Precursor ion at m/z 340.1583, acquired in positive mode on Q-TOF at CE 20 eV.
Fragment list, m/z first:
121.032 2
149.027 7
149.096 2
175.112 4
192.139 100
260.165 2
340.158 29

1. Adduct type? [M+H]+
2. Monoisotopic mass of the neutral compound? 339.1504
3. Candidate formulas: C17H25NO4S (+1.8 ppm), C12H26ClN5O2S (+4.3 ppm), C10H17F4N9 (-9.7 ppm); 42 CHNOPSFCl formulas within 10 ppm
4. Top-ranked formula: C17H25NO4S
5. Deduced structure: O=S(C)(=O)CCCC(=O)N1C(C)Cc2cc(OC)ccc2C1C
6. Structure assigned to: 4-methanesulfonyl-1-(6-methoxy-1,3-dimethyl-1,2,3,4-tetrahydroisoquinolin-2-yl)butan-1-one
